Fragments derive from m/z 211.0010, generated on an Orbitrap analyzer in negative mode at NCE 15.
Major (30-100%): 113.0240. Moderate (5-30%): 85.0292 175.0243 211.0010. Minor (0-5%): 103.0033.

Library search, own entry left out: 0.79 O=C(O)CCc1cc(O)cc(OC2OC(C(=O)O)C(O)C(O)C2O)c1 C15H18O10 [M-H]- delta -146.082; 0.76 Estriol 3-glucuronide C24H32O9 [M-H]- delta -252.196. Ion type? [M+Cl]-. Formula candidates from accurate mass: C6H8O6 (-2.8 ppm), C5H3F3N4 (+3.5 ppm), C7H9FO2S (+4.9 ppm). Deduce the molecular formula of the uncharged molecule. C6H8O6. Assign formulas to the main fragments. 175.0243 C6H7O6-, 113.0240 C5H5O3-, 103.0033 C3H3O4-, 85.0292 C4H5O2-. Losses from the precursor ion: ClH (hydrogen chloride) to 175.0243. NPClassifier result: Carbohydrates; Saccharides. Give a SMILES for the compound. O=CC(O)C1OC(=O)C(O)C1O. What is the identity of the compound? D-Glucurono-3,6-lactone. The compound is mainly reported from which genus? Homo.
